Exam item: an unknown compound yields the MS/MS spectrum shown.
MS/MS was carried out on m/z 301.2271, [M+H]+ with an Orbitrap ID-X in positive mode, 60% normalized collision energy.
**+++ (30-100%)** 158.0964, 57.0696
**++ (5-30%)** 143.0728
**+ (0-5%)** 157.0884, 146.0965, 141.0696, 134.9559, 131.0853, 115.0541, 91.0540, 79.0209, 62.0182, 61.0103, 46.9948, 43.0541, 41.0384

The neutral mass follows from [M+H]+ as 301.2271 - 1.0073 = 300.2198 Da.
Formula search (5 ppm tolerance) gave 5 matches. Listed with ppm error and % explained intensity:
C9H26F2N8O +0.2 ppm, 79%
C19H28N2O -1.1 ppm, 98%
C12H25FN8 +4.0 ppm, 49%
C16H29FN2O2 -4.9 ppm, 34%
Of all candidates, C19H28N2O explains the product ions best (-1.1 ppm, RDBE 7).
Taking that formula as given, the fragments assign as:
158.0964 C11H12N+, loss of C8H17NO
143.0728 C10H9N+, loss of C9H20NO
57.0696 C4H9+, loss of C15H20N2O; butyl cation
41.0384 C3H5+, loss of C16H24N2O
Fragment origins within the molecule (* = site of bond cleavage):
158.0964 *CCc1c[nH]c2ccc(C)cc12
143.0728 *Cc1c[nH]c2ccc(C)cc12
Candidate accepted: CCCC(CCC)C(=O)NCCc1c[nH]c2ccc(C)cc12, C19H28N2O.
